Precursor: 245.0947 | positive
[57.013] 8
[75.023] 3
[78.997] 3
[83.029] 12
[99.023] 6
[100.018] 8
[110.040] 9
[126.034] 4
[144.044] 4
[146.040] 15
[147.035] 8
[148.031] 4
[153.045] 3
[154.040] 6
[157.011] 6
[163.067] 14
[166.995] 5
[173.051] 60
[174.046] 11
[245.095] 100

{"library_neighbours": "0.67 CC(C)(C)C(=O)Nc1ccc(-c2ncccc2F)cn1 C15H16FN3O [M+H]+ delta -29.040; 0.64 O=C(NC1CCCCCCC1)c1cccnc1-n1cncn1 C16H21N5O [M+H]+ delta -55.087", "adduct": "[M+H]+", "formula": "C11H9FN6", "fragments": "110.040 C6H5FN+; 75.023 C6H3+", "class": "Pyrazolo3,4-dpyrimidines", "groups": "aniline nitrogen; benzene ring; pyrazole; pyrimidine; aryl fluoride", "smiles": "Nc1ncnc2n[nH]c(Nc3ccc(F)cc3)c12", "instrument": "Orbitrap ID-X, MSn scans merged into one pseudo-MS2", "collision_energy": "NCE 20/40/45/60 merged"}
